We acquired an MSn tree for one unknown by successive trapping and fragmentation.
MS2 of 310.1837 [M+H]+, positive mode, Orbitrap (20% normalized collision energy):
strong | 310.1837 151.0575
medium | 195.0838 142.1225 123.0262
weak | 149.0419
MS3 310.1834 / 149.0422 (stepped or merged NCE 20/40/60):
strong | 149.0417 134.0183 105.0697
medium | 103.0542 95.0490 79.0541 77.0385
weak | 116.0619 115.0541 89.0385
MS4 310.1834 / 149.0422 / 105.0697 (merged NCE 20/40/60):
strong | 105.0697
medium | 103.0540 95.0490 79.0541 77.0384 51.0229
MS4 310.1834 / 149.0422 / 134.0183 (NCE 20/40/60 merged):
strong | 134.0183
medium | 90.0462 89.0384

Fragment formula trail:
C17H28NO2S+, minus C8H19NO2 gives C9H9S+, minus CS gives C8H9+
C17H28NO2S+, minus C8H19NO2 gives C9H9S+, minus CH3 gives C8H6S+
Q: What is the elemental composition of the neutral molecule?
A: C17H27NO2S
Q: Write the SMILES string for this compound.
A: Cc1ccc(SCCOCCN2CC(C)OC(C)C2)cc1
